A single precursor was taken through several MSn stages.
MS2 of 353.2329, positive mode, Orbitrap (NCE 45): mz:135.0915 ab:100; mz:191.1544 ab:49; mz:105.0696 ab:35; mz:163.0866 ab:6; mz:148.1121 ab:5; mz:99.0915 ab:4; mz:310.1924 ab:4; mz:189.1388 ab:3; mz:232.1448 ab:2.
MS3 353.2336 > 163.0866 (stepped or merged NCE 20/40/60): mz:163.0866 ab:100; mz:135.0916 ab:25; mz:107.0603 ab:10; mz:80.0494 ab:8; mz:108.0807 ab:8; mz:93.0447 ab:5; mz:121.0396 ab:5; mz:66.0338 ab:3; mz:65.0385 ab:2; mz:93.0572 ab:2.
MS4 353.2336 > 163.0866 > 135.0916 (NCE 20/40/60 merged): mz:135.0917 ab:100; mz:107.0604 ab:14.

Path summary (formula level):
C21H29N4O+ -(C12H18N2)-> C9H11N2O+ -(CO)-> C8H11N2+
1. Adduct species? [M+H]+
2. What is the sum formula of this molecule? C21H28N4O
3. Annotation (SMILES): O=C(Cc1cnn2c1CCCC2)N1CCN(CCc2ccccc2)CC1
4. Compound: 1-[4-(2-phenylethyl)piperazin-1-yl]-2-{4H,5H,6H,7H-pyrazolo[1,5-a]pyridin-3-yl}ethan-1-one
